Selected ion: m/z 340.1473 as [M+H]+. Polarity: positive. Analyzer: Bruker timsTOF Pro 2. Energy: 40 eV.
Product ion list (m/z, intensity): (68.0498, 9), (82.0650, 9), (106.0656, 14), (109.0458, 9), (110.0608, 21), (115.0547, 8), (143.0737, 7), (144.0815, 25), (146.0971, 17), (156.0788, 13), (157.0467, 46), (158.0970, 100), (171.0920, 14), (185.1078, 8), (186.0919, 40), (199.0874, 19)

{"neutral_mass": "339.1394", "formula": "C16H19F2N3O3", "rdbe": "8", "smiles": "Cc1noc(C)c1CN(C)C(=O)NCc1cccc(OC(F)F)c1", "name": "1-{[3-(difluoromethoxy)phenyl]methyl}-3-[(3,5-dimethyl-1,2-oxazol-4-yl)methyl]-3-methylurea"}
